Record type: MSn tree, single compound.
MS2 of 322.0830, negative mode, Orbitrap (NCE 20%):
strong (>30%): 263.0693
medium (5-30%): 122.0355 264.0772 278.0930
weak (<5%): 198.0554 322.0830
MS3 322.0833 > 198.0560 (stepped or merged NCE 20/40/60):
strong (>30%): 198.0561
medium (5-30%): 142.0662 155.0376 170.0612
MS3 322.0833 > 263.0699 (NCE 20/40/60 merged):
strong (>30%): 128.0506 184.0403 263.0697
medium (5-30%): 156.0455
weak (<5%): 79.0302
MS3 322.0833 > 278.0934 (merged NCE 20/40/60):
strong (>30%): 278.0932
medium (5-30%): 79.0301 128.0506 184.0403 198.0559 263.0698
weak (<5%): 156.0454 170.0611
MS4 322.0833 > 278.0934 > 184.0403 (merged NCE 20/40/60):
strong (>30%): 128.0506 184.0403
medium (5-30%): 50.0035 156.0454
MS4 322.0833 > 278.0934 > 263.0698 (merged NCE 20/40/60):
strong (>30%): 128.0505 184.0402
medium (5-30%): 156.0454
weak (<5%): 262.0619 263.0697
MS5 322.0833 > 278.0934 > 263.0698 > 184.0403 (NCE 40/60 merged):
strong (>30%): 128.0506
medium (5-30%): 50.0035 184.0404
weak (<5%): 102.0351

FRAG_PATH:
C17H12N3O4- -(C5H4N2O2)-> C12H8NO2-
C17H12N3O4- -(C2H3O2)-> C15H9N3O2-
C17H12N3O4- -(CO2)-> C16H12N3O2- -(C5H6N2)-> C11H6NO2-
C17H12N3O4- -(CO2)-> C16H12N3O2- -(CH3)-> C15H9N3O2- -(C4H3N2)-> C11H6NO2-
Adduct	[M-H]-
Formula	C17H13N3O4
Smiles	c1cccc2c(NC(=O)c3ccnnc3)ccc(OCC(=O)O)c12
